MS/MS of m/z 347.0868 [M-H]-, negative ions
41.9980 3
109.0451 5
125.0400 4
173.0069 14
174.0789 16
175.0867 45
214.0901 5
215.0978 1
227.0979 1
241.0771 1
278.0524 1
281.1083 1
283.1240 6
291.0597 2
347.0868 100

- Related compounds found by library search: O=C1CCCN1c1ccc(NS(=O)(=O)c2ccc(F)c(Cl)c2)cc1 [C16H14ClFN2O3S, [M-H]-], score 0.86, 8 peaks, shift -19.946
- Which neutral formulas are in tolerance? C16H19ClF2O4 (+0.2 ppm), C17H17FN2O3S (-0.9 ppm), C7H13ClF4N10 (-2.5 ppm), C11H23Cl2FN4OS (-3.7 ppm), C16H16N2O7 (-4.8 ppm); 55 CHNOPSFCl formulas within 5 ppm
- What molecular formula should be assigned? C17H17FN2O3S
- Assigned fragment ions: 175.0867 C10H11N2O-, 174.0789 C10H10N2O-, 109.0451 C7H6F-, 41.9980 CNO-
- Any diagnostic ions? 41.9980 = cyanate
- Groups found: lactam; aniline nitrogen; sulfonamide; benzene ring; aryl fluoride
- Inferred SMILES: O=S(=O)(Nc1ccc(N2CCCC2=O)cc1)c1ccc(F)c(C)c1
- MS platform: Orbitrap ID-X
- Which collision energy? stepped or merged NCE 20/60
